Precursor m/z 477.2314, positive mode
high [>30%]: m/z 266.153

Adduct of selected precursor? [M+H]+
What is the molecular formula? C29H33ClN2O2
The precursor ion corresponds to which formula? C29H34ClN2O2+
How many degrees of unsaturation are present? 14
Which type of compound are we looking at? Benzenoids > Benzene and substituted derivatives > Diphenylmethanes
Functional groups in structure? amide; alcohol; tertiary amine; benzene ring; piperidine; aryl chloride
Best-matching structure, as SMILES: CN(C)C(=O)C(CCN1CCC(O)(c2ccc(Cl)cc2)CC1)(c1ccccc1)c1ccccc1
Structure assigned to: loperamide
MS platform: Orbitrap ID-X
Collision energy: 30% (normalized)
